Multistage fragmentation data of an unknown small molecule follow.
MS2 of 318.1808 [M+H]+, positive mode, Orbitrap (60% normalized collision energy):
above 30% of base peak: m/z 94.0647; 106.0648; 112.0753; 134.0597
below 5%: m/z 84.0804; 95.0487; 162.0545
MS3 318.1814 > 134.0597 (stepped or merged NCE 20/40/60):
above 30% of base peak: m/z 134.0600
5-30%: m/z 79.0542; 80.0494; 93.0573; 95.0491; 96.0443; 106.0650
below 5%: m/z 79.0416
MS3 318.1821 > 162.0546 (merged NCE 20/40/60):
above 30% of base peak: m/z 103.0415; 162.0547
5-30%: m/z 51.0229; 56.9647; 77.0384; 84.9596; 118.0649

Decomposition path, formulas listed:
C17H24N3O3+ -(C9H16N2O2)-> C8H8NO+
C17H24N3O3+ -(C8H16N2O)-> C9H8NO2+
Formula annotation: C17H23N3O3
Candidate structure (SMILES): CN(C)C(=O)C1CC2OCCC2N1C(=O)CCc1cccnc1
